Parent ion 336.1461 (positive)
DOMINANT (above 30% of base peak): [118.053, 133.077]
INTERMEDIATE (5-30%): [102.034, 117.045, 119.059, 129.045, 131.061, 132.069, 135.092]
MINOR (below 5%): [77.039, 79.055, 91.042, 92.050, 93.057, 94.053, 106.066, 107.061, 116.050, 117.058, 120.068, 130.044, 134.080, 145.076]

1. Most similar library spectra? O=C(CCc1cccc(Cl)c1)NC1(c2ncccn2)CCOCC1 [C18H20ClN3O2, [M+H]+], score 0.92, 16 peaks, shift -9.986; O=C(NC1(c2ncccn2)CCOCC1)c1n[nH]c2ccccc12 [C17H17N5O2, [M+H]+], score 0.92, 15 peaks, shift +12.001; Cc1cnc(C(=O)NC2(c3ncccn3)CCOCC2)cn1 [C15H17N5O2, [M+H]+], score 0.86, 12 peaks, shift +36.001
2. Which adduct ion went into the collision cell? [M+H]+
3. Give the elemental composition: C18H17N5O2
4. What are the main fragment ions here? 133.077 C8H9N2+, 131.061 C8H7N2+, 129.045 C8H5N2+, 118.053 C7H6N2+, 117.045 C7H5N2+
5. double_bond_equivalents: 13
6. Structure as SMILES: O=C(NC1(c2ncccn2)CCOCC1)c1cnc2ccccc2n1
7. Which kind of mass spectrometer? Bruker timsTOF Pro 2
8. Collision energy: 60 eV
9. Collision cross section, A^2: 179.5
